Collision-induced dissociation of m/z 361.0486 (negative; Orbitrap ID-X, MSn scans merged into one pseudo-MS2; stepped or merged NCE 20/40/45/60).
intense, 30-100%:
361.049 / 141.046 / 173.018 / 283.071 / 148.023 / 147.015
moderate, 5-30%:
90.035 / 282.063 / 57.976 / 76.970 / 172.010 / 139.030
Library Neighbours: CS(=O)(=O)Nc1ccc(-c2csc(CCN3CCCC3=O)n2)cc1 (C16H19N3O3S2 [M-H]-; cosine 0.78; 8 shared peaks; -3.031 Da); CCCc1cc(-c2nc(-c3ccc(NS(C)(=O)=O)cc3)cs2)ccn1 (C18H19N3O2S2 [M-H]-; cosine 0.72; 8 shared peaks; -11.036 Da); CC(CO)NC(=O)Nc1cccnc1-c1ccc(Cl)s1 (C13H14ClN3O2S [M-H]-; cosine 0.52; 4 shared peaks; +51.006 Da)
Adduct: [M-H]-
Formula: C17H15FN2O2S2
Fragments: 283.071 C16H12FN2S-, 282.063 C16H11FN2S-, 173.018 C9H5N2S-, 172.010 C9H4N2S-, 90.035 C6H4N-, 76.970 CHO2S-
Smiles: CS(=O)(=O)Nc1ccc(-c2csc(Cc3ccc(F)cc3)n2)cc1
